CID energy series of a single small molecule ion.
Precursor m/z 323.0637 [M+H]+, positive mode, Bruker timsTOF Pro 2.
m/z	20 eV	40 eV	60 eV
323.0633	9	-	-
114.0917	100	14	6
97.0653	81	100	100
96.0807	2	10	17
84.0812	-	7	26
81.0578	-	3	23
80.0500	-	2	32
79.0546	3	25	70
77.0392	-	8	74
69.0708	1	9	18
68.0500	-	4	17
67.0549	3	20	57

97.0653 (C6H9O+) becomes the base peak at high energy, while 114.0917 (C6H12NO+) holds that role at low energy.
Determine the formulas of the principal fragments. 114.0917 C6H12NO+; 97.0653 C6H9O+; 96.0807 C6H10N+; 84.0812 C5H10N+; 81.0578 C5H7N+; 80.0500 C5H6N+; 79.0546 C6H7+; 69.0708 C5H9+
Elemental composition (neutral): C12H16ClFN2O3S
Candidate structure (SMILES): NCC1(NS(=O)(=O)c2cc(F)cc(Cl)c2)CCOCC1
